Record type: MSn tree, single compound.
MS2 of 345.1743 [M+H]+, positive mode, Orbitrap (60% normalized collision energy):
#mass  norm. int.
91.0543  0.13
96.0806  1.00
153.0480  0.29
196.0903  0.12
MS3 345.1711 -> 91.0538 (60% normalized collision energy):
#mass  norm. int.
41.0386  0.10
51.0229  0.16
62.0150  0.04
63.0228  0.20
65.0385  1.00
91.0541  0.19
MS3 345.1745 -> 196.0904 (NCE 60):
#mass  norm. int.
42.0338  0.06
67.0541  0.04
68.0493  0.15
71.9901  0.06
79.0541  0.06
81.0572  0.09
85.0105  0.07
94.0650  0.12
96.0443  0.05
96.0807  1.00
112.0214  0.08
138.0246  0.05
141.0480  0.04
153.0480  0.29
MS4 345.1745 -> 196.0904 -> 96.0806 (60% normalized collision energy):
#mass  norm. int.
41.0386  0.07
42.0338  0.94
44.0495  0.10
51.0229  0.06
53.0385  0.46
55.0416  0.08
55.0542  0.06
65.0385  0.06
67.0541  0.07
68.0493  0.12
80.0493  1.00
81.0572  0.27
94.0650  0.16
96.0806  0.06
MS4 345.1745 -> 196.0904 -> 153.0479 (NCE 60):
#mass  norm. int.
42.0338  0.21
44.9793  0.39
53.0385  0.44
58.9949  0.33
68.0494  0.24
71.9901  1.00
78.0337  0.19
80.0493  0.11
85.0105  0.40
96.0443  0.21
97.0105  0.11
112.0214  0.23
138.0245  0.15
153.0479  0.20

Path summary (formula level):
C18H25N4OS+ -(C11H18N4OS)-> C7H7+
C18H25N4OS+ -(C9H11NO)-> C9H14N3S+ -(C3H4N2S)-> C6H10N+
C18H25N4OS+ -(C9H11NO)-> C9H14N3S+ -(C2H5N)-> C7H9N2S+
What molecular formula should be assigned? C18H24N4OS. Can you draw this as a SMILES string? Cc1nnc(C2CCN(CC(=O)Nc3ccc(C)c(C)c3)CC2)s1.
